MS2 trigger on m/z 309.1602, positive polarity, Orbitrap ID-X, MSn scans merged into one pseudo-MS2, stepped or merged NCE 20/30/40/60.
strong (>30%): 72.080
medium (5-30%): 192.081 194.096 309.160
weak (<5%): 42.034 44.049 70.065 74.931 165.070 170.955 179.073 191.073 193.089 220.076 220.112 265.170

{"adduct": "[M+H]+", "neutral_mass": "308.1525", "formula": "C19H20N2O2", "smiles": "CN(C)CCOC(=O)C1c2ccccc2C=Cc2ncccc21"}
